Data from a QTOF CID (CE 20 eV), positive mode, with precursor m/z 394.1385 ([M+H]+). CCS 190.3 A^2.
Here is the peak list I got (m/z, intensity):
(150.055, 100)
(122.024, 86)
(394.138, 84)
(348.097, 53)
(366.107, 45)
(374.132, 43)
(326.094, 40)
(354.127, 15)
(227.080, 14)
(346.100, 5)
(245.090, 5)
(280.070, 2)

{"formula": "C19H18F3N3O3", "rdbe": "11", "groups": "amide; benzene ring; pyridine; trifluoromethyl", "smiles": "CCOc1ncccc1C(=O)Nc1ccc(NC(=O)C2CC2)cc1C(F)(F)F"}
